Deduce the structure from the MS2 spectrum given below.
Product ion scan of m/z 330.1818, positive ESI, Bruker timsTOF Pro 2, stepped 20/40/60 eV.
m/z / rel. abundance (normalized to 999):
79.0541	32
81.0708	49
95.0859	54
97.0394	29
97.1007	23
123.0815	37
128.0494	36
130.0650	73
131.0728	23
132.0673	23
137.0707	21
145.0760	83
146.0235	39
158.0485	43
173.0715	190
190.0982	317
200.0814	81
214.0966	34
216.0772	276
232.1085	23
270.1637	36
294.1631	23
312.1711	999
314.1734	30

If [M+H]+ is correct, the neutral compound is 330.1818 - 1.0073 = 329.1745 Da.
Formula: C18H23N3O3, +1.8 ppm, RDBE 9 (one of 36 candidates at 10 ppm).
Breaking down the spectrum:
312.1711 C18H22N3O2+, loss of water (H2O)
216.0772 C11H10N3O2+, loss of C7H14O
190.0982 C10H12N3O+, loss of C8H12O2
173.0715 C10H9N2O+, loss of C8H15NO2
145.0760 C9H9N2+, loss of C9H15NO3
Which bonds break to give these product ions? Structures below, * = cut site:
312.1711 *C1(CC(=O)Nc2cccc(-n3c(C)c[nH]c3=O)c2)CCCCC1
216.0772 *C(=O)Nc1cccc(-n2c(C)c[nH]c2=O)c1
190.0982 *Nc1cccc(-n2c(C)c[nH]c2=O)c1
173.0715 *c1cccc(-n2c(C)c[nH]c2=O)c1
Correct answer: Cc1c[nH]c(=O)n1-c1cccc(NC(=O)CC2(O)CCCCC2)c1 with formula C18H23N3O3
